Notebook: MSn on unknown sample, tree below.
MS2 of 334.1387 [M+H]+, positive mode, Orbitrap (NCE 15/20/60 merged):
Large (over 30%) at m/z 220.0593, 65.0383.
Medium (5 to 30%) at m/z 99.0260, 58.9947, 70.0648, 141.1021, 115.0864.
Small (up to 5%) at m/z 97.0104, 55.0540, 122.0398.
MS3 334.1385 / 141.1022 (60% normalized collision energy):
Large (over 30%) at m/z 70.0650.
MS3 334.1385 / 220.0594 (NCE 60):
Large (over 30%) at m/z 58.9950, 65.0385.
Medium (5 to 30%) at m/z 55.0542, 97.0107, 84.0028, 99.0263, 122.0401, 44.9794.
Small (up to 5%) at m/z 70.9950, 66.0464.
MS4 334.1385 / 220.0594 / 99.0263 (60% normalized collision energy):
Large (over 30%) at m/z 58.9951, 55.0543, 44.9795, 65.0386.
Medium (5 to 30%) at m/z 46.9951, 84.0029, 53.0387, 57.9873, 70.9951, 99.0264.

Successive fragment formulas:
C17H21FN3OS+, minus C10H8FNS gives C7H13N2O+
C17H21FN3OS+, minus C5H10N2O gives C12H11FNS+
- Elemental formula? C17H20FN3OS
- Structure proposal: Cc1nc(-c2ccc(F)cc2)sc1C(C)NC(=O)C1CCCN1
